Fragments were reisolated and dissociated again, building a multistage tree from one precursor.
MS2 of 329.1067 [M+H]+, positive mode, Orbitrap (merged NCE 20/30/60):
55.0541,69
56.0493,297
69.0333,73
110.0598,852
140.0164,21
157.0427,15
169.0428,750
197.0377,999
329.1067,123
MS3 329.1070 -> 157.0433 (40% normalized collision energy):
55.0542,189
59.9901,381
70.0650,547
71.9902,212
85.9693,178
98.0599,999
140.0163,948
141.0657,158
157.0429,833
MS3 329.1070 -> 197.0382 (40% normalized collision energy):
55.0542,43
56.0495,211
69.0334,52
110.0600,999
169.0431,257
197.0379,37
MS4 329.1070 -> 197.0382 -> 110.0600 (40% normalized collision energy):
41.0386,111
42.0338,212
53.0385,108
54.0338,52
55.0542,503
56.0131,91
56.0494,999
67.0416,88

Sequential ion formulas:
C16H17N4O2S+ -(C10H8N2O)-> C6H9N2OS+
formula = C16H16N4O2S
smiles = Cc1ccc(-c2noc(CSc3nc(=O)c(C)c(C)[nH]3)n2)cc1
